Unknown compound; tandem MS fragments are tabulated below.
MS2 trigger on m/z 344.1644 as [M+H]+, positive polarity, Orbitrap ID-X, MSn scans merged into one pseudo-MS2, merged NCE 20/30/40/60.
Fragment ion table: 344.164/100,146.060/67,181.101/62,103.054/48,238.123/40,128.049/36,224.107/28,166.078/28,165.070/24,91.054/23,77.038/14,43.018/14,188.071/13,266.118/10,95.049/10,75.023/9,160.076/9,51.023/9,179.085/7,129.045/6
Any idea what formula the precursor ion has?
C23H22NO2+
Q: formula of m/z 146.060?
C9H8NO+
Candidate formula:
C23H21NO2
Which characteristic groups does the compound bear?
amide; ketone; benzene ring
Best-matching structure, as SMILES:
CC(=O)c1cccc(NC(=O)C(C)(c2ccccc2)c2ccccc2)c1
